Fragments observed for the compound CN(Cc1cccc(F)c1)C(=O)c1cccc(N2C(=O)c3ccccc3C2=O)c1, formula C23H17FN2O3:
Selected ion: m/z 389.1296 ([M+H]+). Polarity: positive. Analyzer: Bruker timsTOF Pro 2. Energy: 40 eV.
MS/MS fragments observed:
peak 83.029 38
peak 109.045 999 = C7H6F+
peak 211.056 23 = C14H8FO+
peak 222.056 122
peak 250.050 190 = C15H8NO3+
peak 263.082 168 = C16H11N2O2+
Ion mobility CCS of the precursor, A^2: 194.3
